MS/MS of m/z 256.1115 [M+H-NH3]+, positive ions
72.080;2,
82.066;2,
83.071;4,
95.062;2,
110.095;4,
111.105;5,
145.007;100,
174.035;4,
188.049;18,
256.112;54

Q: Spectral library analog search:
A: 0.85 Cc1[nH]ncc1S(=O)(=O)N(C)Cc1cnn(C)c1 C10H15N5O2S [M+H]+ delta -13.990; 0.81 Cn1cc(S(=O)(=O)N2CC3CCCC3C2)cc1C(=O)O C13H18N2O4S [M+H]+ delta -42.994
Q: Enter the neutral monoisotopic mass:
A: 272.1307
Q: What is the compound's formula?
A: C11H20N4O2S
Q: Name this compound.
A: 1-{3-methyl-1-[(1-methyl-1H-pyrazol-4-yl)sulfonyl]piperidin-2-yl}methanamine
Q: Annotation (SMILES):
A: CC1CCCN(S(=O)(=O)c2cnn(C)c2)C1CN
Q: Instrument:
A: Bruker timsTOF Pro 2
Q: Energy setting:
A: 20 eV
Q: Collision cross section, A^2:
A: 152.9
